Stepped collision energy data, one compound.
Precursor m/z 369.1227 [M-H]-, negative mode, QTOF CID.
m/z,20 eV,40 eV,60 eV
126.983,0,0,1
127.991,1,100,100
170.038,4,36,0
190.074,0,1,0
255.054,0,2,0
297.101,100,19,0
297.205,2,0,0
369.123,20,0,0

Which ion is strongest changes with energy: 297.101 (C14H18ClN2O3-) at the low end, 127.991 (C5H3ClNO-) at the high end.
Annotate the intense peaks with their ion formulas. 297.101 C14H18ClN2O3-; 170.038 C8H9ClNO-; 127.991 C5H3ClNO-. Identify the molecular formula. C17H23ClN2O5. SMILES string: CC(C)Oc1ncc(C(=O)N(CCC(=O)O)C2CCOCC2)cc1Cl.
